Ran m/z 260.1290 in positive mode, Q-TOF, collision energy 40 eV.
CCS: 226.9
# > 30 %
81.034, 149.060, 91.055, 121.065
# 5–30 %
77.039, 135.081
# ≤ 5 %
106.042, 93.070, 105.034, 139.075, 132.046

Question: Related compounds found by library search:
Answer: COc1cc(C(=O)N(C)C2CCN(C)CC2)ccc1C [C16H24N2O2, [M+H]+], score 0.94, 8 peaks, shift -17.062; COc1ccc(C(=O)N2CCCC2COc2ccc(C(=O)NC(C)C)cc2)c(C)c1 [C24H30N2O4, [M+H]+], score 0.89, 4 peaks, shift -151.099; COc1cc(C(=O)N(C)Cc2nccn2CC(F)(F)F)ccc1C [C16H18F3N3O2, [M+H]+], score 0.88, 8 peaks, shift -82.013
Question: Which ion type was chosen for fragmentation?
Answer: [M+H]+
Question: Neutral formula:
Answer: C15H17NO3
Question: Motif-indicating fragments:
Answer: 77.039 = phenyl
Question: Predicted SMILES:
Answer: COc1cc(C(=O)N(C)Cc2ccco2)ccc1C
